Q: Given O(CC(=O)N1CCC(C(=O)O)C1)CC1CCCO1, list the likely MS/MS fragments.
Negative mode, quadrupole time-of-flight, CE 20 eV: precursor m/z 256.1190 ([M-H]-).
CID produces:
[peak 74.025 4 [C2H4NO2-], peak 100.077 4 [C5H10NO-], peak 114.057 16 [C5H8NO2-], peak 128.072 10 [C6H10NO2-], peak 154.124 3 [C9H16NO-], peak 158.083 31 [C7H12NO3-], peak 212.130 57 [C11H18NO3-], peak 256.119 100 [C12H18NO5-]]
